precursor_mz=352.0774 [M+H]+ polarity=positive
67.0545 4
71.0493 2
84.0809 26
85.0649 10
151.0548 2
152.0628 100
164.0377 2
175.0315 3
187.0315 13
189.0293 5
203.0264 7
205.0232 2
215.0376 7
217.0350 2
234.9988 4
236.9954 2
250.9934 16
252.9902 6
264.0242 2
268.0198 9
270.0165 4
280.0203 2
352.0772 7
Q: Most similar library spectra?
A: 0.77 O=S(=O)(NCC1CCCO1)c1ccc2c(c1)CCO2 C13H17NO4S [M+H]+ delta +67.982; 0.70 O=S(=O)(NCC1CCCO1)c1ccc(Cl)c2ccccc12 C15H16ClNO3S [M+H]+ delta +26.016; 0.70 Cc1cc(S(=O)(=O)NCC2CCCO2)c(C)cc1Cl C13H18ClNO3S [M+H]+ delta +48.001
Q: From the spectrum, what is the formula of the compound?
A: C17H18ClNO3S
Q: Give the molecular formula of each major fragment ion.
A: 268.0198 C12H11ClNO2S+, 250.9934 C12H8ClO2S+, 234.9988 C12H8ClOS+, 187.0315 C12H8Cl+, 152.0628 C12H8+, 85.0649 C5H9O+, 84.0809 C5H10N+, 67.0545 C5H7+
Q: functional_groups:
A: sulfonamide; benzene ring; aryl chloride
Q: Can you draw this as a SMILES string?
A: O=S(=O)(NCC1CCCO1)c1ccc(-c2ccc(Cl)cc2)cc1
Q: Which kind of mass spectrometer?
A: Bruker timsTOF Pro 2
Q: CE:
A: stepped 20/40/60 eV
Q: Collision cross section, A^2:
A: 184.3
